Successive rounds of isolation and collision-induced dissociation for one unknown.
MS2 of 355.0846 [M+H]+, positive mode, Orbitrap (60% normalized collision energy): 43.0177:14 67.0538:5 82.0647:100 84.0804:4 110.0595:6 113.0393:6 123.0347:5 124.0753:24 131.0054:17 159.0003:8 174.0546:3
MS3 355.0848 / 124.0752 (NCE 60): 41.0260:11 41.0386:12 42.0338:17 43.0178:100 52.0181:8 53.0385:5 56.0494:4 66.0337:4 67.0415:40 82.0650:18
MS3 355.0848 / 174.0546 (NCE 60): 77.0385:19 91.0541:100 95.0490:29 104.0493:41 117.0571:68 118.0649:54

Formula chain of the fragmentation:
C16H17ClFN2O4+, minus C9H7ClFNO3 gives C7H10NO+
- Which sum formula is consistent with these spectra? C16H16ClFN2O4
- What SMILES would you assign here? Cc1noc(C)c1C(C)C(=O)NC(C(=O)O)c1ccc(Cl)c(F)c1
